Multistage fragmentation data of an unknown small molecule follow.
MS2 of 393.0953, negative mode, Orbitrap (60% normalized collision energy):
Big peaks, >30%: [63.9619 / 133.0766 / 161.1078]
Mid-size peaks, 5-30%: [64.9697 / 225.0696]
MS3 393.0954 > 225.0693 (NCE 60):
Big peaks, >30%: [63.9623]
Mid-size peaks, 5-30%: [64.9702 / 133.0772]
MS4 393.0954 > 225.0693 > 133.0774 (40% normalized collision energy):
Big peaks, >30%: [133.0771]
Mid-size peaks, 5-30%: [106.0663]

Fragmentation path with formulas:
C18H21N2O4S2- -(C8H8O2S)-> C10H13N2O2S- -(C2H4O2S)-> C8H9N2-
- Adduct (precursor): [M-H]-
- Predicted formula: C18H22N2O4S2
- Suggested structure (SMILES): Cc1ccc(N2CCCS2(=O)=O)cc1NS(=O)(=O)CCc1ccccc1
